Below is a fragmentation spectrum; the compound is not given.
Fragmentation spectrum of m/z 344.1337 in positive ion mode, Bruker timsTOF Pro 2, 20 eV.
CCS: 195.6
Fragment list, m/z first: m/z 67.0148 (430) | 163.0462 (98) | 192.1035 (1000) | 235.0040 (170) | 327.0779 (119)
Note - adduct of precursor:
[M+H]+
Chemical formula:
C14H16F3N5O2
Report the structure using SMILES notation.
Oc1cccc(C2CN(Cc3nnnn3CC(F)(F)F)CCO2)c1
